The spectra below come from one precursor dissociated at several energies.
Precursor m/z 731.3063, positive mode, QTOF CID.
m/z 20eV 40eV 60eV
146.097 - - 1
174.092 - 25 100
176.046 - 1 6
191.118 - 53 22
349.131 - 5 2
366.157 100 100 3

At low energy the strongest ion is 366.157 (C19H20N5O3+), but at high energy 174.092 (C11H12NO+) outgrows it.
{"adduct": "[2M+H]+", "formula": "C19H19N5O3", "smiles": "C(=O)(NCc1cccc(N2CCCC2=O)c1)c1cnc2c(cnn2C)c1O", "name": "4-hydroxy-1-methyl-N-{[3-(2-oxopyrrolidin-1-yl)phenyl]methyl}-1H-pyrazolo[3,4-b]pyridine-5-carboxamide"}
